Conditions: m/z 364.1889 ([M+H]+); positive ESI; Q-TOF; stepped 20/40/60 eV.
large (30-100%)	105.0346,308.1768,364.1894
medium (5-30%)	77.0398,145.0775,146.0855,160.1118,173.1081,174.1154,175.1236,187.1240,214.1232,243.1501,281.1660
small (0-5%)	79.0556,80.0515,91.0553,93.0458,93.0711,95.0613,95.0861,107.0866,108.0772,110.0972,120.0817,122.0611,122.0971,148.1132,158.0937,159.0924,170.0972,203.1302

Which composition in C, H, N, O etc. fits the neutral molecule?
C19H21N7O
Proposed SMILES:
n1c(N2CC3CCCC3(CNC(=O)c3ccccc3)C2)ccc2nnnn12
